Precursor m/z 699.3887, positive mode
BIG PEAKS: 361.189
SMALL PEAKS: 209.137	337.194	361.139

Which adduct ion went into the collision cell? [2M+Na]+. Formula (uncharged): C21H26N2O2. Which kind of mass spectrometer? Bruker timsTOF Pro 2. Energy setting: 20/40/60 eV combined. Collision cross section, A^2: 252.1.
